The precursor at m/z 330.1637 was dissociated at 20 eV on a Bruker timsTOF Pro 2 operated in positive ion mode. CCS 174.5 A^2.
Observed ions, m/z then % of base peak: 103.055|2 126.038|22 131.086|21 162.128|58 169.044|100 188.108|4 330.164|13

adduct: [M+H]+
neutral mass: 329.1562
precursor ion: C18H24N3OS+
fragments: 169.044 C7H9N2OS+; 162.128 C11H16N+; 126.038 C6H8NS+
formula: C18H23N3OS
rdbe: 9
groups: urea; benzene ring; thiazole
smiles: Cc1nc(CNC(=O)N(C)CC2(c3ccccc3)CC2)sc1C
